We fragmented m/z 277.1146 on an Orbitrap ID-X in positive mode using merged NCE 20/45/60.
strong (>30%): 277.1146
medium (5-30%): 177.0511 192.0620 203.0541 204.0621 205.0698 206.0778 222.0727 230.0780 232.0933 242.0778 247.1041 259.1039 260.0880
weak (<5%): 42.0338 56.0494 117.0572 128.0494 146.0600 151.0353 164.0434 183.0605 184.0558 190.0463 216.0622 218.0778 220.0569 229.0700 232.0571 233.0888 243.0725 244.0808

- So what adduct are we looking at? [M+H]+
- Formula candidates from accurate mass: C15H14F2N2O (-0.3 ppm), C9H16N4O6 (+1.2 ppm), C17H18ClF (-2.8 ppm), C10H12N8O2 (-3.6 ppm); 12 CHNOPSFCl formulas within 5 ppm
- So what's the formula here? C15H14F2N2O
- What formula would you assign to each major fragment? 247.1041 C14H13F2N2+; 222.0727 C12H10F2NO+; 204.0621 C12H8F2N+
- Deduced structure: NC1CCOC1c1cncc(-c2cc(F)cc(F)c2)c1
